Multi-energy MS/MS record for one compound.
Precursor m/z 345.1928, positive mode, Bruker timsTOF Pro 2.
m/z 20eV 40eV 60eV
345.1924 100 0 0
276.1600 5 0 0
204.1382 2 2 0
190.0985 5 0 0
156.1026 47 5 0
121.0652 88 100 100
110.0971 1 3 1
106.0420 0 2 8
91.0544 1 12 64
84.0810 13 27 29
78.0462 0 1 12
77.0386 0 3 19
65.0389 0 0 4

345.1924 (C18H25N4O3+) rules the low-energy spectrum, and 121.0652 (C8H9O+) rules the high-energy one.
{"adduct": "[M+H]+", "fragments": "156.1026 C8H14NO2+, 121.0652 C8H9O+, 91.0544 C7H7+, 84.0810 C5H10N+, 78.0462 C6H6+, 77.0386 C6H5+", "formula": "C18H24N4O3", "smiles": "COc1cccc(COC(C)C(=O)N2CCCC(n3cncn3)C2)c1"}
